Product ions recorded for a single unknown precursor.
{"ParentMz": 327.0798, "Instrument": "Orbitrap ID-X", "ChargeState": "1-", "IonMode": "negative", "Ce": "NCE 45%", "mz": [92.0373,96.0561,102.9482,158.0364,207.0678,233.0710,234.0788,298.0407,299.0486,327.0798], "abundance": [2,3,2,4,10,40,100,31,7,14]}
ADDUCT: [M-H]-
FRAGMENTS: 299.0486 C15H11N2O3S-; 298.0407 C15H10N2O3S-
FORMULA: C17H16N2O3S
GROUPS: sulfonamide, benzene ring, pyridine
SMILES: CCOc1ccc2cc(S(=O)(=O)Nc3ccncc3)ccc2c1
